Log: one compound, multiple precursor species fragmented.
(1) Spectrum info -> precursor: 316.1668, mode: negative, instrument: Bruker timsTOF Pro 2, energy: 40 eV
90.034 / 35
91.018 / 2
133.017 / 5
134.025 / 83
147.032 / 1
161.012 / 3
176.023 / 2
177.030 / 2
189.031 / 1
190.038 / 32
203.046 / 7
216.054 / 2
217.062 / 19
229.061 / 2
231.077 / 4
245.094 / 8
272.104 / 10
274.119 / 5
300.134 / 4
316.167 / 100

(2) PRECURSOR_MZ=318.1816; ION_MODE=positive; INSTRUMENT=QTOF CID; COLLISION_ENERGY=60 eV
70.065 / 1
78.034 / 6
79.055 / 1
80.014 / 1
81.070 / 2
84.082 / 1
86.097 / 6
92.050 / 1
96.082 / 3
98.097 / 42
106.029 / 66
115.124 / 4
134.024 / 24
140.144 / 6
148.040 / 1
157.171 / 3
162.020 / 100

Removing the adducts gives 317.1741 from 316.1668 as [M-H]-; 317.1743 from 318.1816 as [M+H]+.
Formula: C17H23N3O3
Fragments: from the [M-H]- precursor, 272.104 C14H14N3O3-; 217.062 C11H9N2O3-; 190.038 C9H6N2O3-; 134.025 C7H4NO2-; 90.034 C6H4N-
Smiles: CC(C)N1CCCC(CNC(=O)c2cccc3oc(=O)[nH]c23)C1
